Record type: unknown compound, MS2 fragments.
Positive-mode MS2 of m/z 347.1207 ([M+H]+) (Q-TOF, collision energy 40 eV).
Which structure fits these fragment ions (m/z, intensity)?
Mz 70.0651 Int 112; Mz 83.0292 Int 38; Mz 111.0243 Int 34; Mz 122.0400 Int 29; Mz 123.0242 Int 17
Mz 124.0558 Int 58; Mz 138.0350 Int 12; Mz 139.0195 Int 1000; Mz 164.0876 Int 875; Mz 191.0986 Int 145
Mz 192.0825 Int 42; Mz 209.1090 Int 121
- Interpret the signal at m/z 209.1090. C11H14FN2O+
- Molecular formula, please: C18H16F2N2O3
- Moieties: amide; lactam; phenol; benzene ring; aryl fluoride
- Which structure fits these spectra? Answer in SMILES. O=C(NC1CCCN(c2ccccc2F)C1=O)c1ccc(O)cc1F
- What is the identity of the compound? 2-fluoro-N-[1-(2-fluorophenyl)-2-oxopiperidin-3-yl]-4-hydroxybenzamide
